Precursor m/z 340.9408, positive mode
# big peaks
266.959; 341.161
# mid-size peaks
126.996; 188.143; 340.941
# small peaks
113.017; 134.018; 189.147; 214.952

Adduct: [M+H]+
Formula: C12H9BrN2OS2
Fragments: 266.959 C10H8BrN2S+, 126.996 C4H3N2OS+
Instrument: Orbitrap ID-X
Collision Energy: 30% (normalized)
